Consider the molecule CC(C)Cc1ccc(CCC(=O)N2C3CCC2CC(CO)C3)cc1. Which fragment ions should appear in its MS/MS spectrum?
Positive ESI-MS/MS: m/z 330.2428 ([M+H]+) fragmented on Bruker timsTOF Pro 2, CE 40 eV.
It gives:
79.055:0.29
81.070:0.13
91.055:0.17
105.070:0.34
107.086:0.25
119.086:0.05
124.112:0.21
133.066:0.09
142.123:1.00
147.117:0.88
161.133:0.13
274.181:0.07
330.244:0.62
Collision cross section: 187.9
